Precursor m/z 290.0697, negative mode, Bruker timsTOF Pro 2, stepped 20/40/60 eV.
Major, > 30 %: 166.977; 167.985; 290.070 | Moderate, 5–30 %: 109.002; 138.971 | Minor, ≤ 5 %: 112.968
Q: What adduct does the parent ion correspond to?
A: [M-H]-
Q: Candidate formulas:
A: C10H12F3N5S (+1.5 ppm), C7H14ClN9S (-4.0 ppm), C11H15ClFN3O3 (-5.6 ppm), C10H9F4N5O (+9.1 ppm); 42 CHNOPSFCl formulas within 10 ppm
Q: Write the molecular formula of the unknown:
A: C10H12F3N5S
Q: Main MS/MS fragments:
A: 167.985 C3HF3N3S-
Q: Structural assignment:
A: Cc1nn(C)c(C)c1CNc1nnc(C(F)(F)F)s1
Q: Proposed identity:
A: 5-(trifluoromethyl)-N-[(1,3,5-trimethyl-1H-pyrazol-4-yl)methyl]-1,3,4-thiadiazol-2-amine
